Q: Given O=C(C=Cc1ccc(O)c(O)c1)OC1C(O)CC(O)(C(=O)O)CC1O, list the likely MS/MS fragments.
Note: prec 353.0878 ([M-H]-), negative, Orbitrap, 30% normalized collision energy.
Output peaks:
strong (>30%): 173.0452 [C7H9O5-] 179.0346 [C9H7O4-] 191.0556 [C7H11O6-]
medium (5-30%): 93.0344 [C6H5O-] 135.0450 [C8H7O2-] 155.0350 [C7H7O4-]
weak (<5%): 137.0239 [C7H5O3-]
